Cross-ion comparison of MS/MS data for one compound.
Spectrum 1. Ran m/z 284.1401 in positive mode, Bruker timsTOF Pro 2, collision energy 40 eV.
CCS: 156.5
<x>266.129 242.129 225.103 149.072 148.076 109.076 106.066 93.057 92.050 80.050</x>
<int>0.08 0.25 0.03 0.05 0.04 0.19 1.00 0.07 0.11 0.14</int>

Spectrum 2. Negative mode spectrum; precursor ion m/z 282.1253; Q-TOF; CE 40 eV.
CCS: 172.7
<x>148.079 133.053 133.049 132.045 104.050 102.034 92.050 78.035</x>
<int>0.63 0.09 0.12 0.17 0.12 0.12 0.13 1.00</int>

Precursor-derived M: 283.1328 from 284.1401 as [M+H]+, 283.1326 from 282.1253 as [M-H]-.
{"formula": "C16H17N3O2", "fragments": "from the [M-H]- precursor, 132.045 C8H6NO-; 104.050 C7H6N-; 102.034 C7H4N-; 92.050 C6H6N-; 78.035 C5H4N-", "smiles": "n1ccc(CNC(=O)Cc2ccc(NC(C)=O)cc2)cc1"}
